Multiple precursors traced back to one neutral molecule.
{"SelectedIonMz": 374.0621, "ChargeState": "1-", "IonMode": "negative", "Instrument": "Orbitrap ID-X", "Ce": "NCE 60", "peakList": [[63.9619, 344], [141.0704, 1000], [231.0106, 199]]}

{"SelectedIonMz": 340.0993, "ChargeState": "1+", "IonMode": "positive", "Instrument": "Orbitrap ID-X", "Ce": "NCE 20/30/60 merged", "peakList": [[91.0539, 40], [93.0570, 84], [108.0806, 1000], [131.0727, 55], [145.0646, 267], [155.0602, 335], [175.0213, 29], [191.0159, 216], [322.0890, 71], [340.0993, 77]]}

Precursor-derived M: 339.0927 from 374.0621 as [M+Cl]-; 339.0920 from 340.0993 as [M+H]+.
Q: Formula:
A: C19H17NO3S
Q: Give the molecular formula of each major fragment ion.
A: from the [M+H]+ precursor, 322.0890 C19H16NO2S+, 191.0159 C10H7O2S+, 131.0727 C9H9N+, 108.0806 C7H10N+, 93.0570 C6H7N+
Q: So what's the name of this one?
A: N-(3-methylphenyl)-2-(2-naphthylsulfonyl)acetamide
Q: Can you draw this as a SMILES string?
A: Cc1cccc(NC(=O)CS(=O)(=O)c2ccc3ccccc3c2)c1
